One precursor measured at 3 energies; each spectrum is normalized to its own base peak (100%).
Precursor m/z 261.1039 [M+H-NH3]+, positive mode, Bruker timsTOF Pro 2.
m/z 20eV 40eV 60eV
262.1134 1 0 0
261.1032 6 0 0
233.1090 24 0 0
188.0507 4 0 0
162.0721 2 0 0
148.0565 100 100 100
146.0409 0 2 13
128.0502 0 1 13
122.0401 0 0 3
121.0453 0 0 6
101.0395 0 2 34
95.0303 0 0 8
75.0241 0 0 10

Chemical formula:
C14H16FN3O2
Putative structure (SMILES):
CCN(CC(N)=O)C(=O)Cc1c[nH]c2ccc(F)cc12
